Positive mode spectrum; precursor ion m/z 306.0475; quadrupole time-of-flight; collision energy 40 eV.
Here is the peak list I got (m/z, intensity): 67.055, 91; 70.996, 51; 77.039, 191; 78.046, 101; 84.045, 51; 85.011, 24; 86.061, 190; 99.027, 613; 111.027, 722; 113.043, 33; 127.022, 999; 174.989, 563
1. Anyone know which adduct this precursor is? [M+H]+
2. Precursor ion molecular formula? C11H16NO5S2+
3. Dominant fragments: 174.989 C6H7O2S2+; 111.027 C6H7S+; 99.027 C5H7S+
4. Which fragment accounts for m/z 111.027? C6H7S+
5. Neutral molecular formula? C11H15NO5S2
6. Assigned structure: Cc1cc(C)c(S(=O)(=O)N2CCOC(C(=O)O)C2)s1
